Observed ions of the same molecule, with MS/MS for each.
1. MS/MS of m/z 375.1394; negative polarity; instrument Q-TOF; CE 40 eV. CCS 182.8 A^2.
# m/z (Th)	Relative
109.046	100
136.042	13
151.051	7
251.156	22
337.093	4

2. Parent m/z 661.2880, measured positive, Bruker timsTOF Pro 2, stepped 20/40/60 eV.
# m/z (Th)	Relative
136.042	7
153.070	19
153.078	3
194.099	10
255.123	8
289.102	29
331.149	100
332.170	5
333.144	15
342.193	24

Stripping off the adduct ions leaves 330.1412 from 375.1394 as [M+HCOO]-, 330.1404 from 661.2880 as [2M+H]+.
Formula: C15H23FN2O3S
Fragments: from the [M+HCOO]- precursor, 251.156 C14H20FN2O-; 109.046 C7H6F-
Smiles: CC(C)N(CCCNC(=O)Cc1ccc(F)cc1)S(C)(=O)=O
